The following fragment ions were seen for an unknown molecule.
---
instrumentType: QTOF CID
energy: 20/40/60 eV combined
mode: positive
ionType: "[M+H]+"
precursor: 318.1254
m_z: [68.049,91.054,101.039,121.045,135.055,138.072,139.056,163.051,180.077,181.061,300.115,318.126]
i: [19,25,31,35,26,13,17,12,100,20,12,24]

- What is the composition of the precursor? C16H17FN3O3+
- State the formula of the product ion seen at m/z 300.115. C16H15FN3O2+
- Elemental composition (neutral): C16H16FN3O3
- Top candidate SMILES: O=C(NC(CO)c1cccc(F)c1)c1cc(=O)[nH]c(C2CC2)n1
